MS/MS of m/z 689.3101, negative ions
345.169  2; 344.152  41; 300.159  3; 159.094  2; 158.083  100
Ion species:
[2M-H]-
Predicted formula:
C19H23NO5
Functional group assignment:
carboxylic acid, amide, benzene ring, furan
Any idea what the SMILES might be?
Cc1cc2occ(CC(=O)N(CC(=O)O)C3CCOCC3)c2cc1C
Instrument:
Bruker timsTOF Pro 2
Collision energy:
40 eV
Collision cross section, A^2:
258.0
